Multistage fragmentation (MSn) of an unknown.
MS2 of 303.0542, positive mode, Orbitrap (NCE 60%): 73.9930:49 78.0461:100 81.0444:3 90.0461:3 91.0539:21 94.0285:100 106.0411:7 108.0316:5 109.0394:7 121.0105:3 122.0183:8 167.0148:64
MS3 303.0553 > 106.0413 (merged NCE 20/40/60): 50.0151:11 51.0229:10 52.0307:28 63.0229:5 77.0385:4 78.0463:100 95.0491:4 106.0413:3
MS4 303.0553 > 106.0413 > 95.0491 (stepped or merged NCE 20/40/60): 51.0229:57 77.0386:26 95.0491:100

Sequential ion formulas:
C13H11N4O3S+ -(C6H5N4O2S)-> C7H6O+
1. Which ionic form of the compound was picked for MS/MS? [M+H]+
2. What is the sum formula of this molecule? C13H10N4O3S
3. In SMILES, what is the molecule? O=[N+]([O-])c1ccc(CSc2n[nH]c(-c3ccco3)n2)cc1
